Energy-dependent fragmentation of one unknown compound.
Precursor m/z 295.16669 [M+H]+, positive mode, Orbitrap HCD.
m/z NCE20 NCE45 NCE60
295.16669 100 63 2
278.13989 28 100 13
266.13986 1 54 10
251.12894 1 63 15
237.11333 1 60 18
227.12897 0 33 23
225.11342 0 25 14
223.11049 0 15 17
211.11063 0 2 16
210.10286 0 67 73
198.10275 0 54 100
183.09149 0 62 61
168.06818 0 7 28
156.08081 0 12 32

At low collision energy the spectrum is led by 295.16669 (C16H19N6+); at high energy, 198.10275 (C12H12N3+) takes over.
Question: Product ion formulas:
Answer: 278.13989 C16H16N5+, 266.13986 C15H16N5+, 198.10275 C12H12N3+, 183.09149 C12H11N2+, 168.06818 C11H8N2+
Question: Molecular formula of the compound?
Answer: C16H18N6
Question: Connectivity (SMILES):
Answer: Cc1cc(-c2ccnc(Nc3cnn(C)c3)n2)ccc1CN
